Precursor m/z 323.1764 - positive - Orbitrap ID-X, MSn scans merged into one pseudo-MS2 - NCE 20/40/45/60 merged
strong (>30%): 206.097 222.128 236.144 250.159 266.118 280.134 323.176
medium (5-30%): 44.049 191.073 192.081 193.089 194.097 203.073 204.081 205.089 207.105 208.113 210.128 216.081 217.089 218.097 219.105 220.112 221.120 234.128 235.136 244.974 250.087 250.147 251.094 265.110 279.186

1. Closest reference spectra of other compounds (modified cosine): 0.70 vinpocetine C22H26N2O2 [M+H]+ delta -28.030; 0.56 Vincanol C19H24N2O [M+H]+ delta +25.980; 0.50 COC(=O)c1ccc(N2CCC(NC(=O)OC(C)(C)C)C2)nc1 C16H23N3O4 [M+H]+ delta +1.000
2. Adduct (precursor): [M+H]+
3. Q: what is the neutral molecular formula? C20H22N2O2
4. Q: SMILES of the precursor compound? CCC12C=C(C(=O)O)n3c4c(c5ccccc53)CCN(CCC1)C42
5. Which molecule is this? Apovincaminic acid
